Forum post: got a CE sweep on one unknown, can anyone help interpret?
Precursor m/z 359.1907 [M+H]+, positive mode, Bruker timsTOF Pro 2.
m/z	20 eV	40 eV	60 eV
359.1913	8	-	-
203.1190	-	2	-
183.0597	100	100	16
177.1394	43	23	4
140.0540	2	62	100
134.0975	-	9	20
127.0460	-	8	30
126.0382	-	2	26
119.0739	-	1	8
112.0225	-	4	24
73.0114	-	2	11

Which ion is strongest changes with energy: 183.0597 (C8H11N2OS+) at the low end, 140.0540 (C7H10NS+) at the high end.
Elemental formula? C19H26N4OS
Name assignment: N-[2-(5-methyl-1,3-thiazol-2-yl)propyl]-4-(2-methylphenyl)piperazine-1-carboxamide
Please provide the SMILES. Cc1cnc(C(C)CNC(=O)N2CCN(c3ccccc3C)CC2)s1
